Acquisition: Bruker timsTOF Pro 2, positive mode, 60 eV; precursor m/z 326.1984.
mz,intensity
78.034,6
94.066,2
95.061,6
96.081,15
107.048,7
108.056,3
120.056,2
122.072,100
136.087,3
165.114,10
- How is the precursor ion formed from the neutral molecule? [M+H]+
- What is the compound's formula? C18H23N5O
- Can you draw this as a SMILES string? CC1Cc2ccccc2N1C(=O)CN1CCC(c2nnc[nH]2)CC1
- What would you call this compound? 1-(2-methyl-2,3-dihydro-1H-indol-1-yl)-2-[4-(4H-1,2,4-triazol-3-yl)piperidin-1-yl]ethan-1-one
